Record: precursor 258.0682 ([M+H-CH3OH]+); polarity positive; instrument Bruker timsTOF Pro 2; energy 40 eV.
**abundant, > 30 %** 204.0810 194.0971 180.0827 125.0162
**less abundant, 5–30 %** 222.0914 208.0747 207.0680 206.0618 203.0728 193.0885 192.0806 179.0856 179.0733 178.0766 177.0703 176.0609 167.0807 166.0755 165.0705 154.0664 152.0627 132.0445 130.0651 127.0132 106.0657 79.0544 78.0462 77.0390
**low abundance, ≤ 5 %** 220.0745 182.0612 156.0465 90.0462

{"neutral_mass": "289.0870", "precursor_ion": "C15H13ClNO+", "fragments": "222.0914 C15H12NO+, 207.0680 C14H9NO+, 204.0810 C15H10N+, 194.0971 C14H12N+, 193.0885 C14H11N+, 180.0827 C13H10N+, 125.0162 C7H6Cl+, 106.0657 C7H8N+", "neutral_losses": "ClH (hydrogen chloride) to 222.0914", "diagnostic_ions": "125.0162 = chlorobenzyl, 77.0390 = phenyl", "formula": "C16H16ClNO2", "rdbe": "9", "groups": "amide, methoxy, benzene ring, aryl chloride", "smiles": "c1cccc(Cl)c1CC(=O)Nc1cccc(COC)c1"}
